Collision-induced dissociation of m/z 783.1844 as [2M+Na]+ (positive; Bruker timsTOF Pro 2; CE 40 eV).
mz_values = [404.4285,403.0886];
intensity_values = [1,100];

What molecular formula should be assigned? C18H15F3N2O4.
